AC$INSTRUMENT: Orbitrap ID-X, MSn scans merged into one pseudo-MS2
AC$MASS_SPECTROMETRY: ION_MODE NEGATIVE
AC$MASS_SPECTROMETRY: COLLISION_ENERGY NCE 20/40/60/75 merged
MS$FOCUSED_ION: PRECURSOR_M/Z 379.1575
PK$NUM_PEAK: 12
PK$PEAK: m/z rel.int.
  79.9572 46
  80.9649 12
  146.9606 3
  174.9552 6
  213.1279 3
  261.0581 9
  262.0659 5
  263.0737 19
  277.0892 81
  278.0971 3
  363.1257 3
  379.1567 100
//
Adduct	[M-H]-
Neutral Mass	380.1657
Candidate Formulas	C14H29N4O4PS (+0.2 ppm), C13H23ClF2N8O (-1.0 ppm), C20H28O5S (-2.5 ppm); 45 CHNOPSFCl formulas within 5 ppm
Formula	C20H28O5S
Fragments	277.0892 C15H17O3S-; 263.0737 C14H15O3S-; 261.0581 C14H13O3S-; 80.9649 HO3S-; 79.9572 O3S-
Class	Diterpenoids
Smiles	CC(C)c1cc2c(cc1S(=O)(=O)O)C1(C)CCCC(C)(C(=O)O)C1CC2
Name	Ecabet
